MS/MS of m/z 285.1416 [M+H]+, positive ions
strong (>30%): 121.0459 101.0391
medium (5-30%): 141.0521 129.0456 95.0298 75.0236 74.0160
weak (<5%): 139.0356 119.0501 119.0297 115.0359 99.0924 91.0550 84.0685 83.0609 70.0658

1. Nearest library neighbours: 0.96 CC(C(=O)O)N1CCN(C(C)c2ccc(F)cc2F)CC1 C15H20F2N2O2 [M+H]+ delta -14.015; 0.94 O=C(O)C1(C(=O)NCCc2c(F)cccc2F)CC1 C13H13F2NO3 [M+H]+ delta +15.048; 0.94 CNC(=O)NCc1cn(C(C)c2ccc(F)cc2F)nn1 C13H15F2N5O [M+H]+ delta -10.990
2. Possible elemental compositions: C15H22FO2P (+0.6 ppm), C9H24N4O2S2 (+0.9 ppm), C14H18F2N2O2 (+2.4 ppm), C11H25ClN2O2S (+6.3 ppm), C10H25N2O3PS (+6.9 ppm); 22 CHNOPSFCl formulas within 10 ppm
3. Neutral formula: C14H18F2N2O2
4. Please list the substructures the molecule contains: carboxylic acid; tertiary amine; benzene ring; piperazine; aryl fluoride
5. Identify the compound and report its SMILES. C1CN(CC(=O)O)CCN1C(C)c1ccc(F)cc1F
6. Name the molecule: 2-{4-[1-(2,4-difluorophenyl)ethyl]piperazin-1-yl}acetic acid
7. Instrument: Bruker timsTOF Pro 2
8. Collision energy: 60 eV
9. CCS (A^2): 161.2
